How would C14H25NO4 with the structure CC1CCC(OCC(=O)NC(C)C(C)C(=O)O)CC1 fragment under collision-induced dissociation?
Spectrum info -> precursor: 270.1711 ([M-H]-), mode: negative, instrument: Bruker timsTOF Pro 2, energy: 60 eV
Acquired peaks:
73.029 417
74.024 772
111.009 24
111.082 999
CCS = 180.6
